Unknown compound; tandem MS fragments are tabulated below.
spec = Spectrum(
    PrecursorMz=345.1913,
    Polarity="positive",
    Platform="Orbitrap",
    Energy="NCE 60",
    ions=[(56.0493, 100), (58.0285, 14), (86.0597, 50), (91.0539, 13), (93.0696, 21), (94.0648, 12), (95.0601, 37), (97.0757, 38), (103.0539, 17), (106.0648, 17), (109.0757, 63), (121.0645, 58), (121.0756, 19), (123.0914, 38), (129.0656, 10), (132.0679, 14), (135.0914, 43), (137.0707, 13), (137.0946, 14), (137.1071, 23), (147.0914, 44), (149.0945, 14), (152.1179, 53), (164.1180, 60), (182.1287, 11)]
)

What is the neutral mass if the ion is [M+H]+? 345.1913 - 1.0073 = 344.1840 Da.
Exam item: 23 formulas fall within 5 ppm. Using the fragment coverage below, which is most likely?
C12H25N8O2P +0.6 ppm, 100%
C11H21FN10O2 +2.1 ppm, 100%
C18H24N4O3 -2.4 ppm, 100%
Tied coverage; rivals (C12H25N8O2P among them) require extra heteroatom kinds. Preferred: C18H24N4O3, -2.4 ppm, RDBE 9.
Taking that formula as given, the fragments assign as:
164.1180 C9H14N3+, loss of C9H11NO3
152.1179 C8H14N3+, loss of C10H11NO3
147.0914 C9H11N2+, loss of C9H14N2O3
121.0645 C8H9O+, loss of C10H16N4O2
109.0757 C6H9N2+, loss of C12H16N2O3
86.0597 C4H8NO+, loss of C14H17N3O2
56.0493 C3H6N+, loss of C15H19N3O3
Here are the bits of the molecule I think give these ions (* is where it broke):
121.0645 *C(C)c1cccc(O)c1
109.0757 *C(*)c1cnn(C)c1C
86.0597 *NC1CCOC1*
The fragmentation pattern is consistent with Cc1c(C2OCCC2NC(=O)NC(C)c2cccc(O)c2)cnn1C, formula C18H24N4O3.
